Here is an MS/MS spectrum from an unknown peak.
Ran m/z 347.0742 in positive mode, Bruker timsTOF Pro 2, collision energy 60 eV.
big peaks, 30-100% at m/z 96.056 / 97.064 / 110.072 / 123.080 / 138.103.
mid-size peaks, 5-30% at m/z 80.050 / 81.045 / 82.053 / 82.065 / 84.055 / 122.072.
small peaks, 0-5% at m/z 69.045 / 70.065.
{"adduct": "[M+H]+", "formula": "C13H16ClFN4O2S", "smiles": "c1(C)nnc(C(NS(=O)(=O)c2c(F)cccc2Cl)C(C)C)[nH]1"}
